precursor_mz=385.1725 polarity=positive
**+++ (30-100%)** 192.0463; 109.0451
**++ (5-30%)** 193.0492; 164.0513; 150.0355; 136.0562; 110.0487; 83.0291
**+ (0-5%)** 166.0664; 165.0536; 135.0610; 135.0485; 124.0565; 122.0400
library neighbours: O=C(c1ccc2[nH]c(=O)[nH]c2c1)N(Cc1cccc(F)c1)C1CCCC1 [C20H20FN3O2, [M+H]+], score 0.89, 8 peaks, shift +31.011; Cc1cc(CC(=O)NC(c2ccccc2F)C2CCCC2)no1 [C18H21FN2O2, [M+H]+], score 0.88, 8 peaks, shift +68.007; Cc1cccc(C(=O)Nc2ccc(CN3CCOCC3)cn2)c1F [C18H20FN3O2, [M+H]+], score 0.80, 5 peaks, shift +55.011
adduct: [M+H]+
neutral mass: 384.1649
candidate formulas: C16H27ClF6O (-0.6 ppm), C22H22F2N2O2 (+0.8 ppm), C14H29FN4O3S2 (-3.4 ppm), C21H30ClFOS (-9.8 ppm); 96 CHNOPSFCl formulas within 10 ppm
formula: C22H22F2N2O2
precursor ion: C22H23F2N2O2+
fragments: 192.0463 C10H7FNO2+; 136.0562 C8H7FN+; 109.0451 C7H6F+
smiles: O=C1CCc2cc(C(=O)NCC3(c4ccc(F)cc4)CCCC3)c(F)cc2N1
instrument: Bruker timsTOF Pro 2
collision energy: 60 eV
ccs: 191.4
